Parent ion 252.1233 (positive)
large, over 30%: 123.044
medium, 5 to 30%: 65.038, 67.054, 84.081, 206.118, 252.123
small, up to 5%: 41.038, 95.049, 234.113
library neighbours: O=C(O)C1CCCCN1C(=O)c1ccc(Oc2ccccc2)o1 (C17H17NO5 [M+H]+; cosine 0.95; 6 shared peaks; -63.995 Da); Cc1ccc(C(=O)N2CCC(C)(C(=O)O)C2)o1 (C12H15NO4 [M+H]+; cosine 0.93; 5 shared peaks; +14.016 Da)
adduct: [M+H]+
candidate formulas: C13H17NO4 (+1.1 ppm), C11H19F2NOS (+1.9 ppm), C14H13N5 (-4.3 ppm); 5 CHNOPSFCl formulas within 5 ppm
formula: C13H17NO4
fragments: 234.113 C13H16NO3+, 206.118 C12H16NO2+, 123.044 C7H7O2+, 95.049 C6H7O+, 84.081 C5H10N+, 67.054 C5H7+, 65.038 C5H5+
neutral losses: H2O (water) to 234.113; CH2O2 (formic acid (or H2O + CO)) to 206.118
smiles: Cc1cc(C)c(C(=O)N2CCCCC2C(=O)O)o1
instrument: Orbitrap ID-X
collision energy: NCE 15/20/60 merged
